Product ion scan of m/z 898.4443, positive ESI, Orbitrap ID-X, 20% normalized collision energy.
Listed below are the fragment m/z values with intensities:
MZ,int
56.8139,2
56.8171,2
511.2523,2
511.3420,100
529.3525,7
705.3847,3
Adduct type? [M+NH4]+. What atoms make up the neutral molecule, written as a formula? C44H64O18. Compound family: Terpene glycosides. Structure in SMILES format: C1(OC(C)=O)CC(C)(C(=O)O)CC2C3=CC(=O)C4C5(C)CCC(OC6OC(C(=O)O)C(O)C(O)C6OC6OC(C(=O)O)C(O)C(O)C6O)C(C)(C)C5CCC4(C)C3(C)CCC12C. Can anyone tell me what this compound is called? 22-Acetoxyglycyrrhizin. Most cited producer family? Fabaceae.
